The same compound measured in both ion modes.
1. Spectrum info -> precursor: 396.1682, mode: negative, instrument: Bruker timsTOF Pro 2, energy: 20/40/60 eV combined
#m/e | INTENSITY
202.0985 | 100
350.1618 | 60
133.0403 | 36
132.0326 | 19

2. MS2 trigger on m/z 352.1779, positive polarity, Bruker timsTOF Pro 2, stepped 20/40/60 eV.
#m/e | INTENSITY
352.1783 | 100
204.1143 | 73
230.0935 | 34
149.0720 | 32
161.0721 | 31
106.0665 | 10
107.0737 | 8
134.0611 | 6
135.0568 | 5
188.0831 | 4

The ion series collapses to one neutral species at 351.1700 from 396.1682 as [M+HCOO]-, 351.1706 from 352.1779 as [M+H]+.
Based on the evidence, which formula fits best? C19H21N5O2. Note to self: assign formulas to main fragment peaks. from the [M+HCOO]- precursor, 350.1618 C19H20N5O2-; 202.0985 C11H12N3O-; 133.0403 C7H5N2O-. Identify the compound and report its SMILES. Cc1cncc(CNC(=O)N2CCN(c3nc4ccccc4o3)CC2)c1.
